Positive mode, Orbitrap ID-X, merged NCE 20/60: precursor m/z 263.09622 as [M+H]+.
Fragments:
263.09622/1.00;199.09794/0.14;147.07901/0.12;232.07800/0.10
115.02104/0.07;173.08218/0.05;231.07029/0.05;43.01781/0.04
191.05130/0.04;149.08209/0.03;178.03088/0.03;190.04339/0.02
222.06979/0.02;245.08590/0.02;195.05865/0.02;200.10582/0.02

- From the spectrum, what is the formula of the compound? C12H14N4OS
- Compound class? Pyrimidines and pyrimidine derivatives
- Compound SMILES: CC1=C(CCO)SC2=Nc3nc(C)ncc3CN21
- Compound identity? Thiochrome
